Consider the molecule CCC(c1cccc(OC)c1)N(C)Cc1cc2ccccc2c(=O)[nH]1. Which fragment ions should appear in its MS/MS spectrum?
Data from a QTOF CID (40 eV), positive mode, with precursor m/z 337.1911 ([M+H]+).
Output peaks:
m/z: 91.055 | I: 9; m/z: 121.065 | I: 100; m/z: 131.050 | I: 6; m/z: 149.097 | I: 11; m/z: 158.061 | I: 50
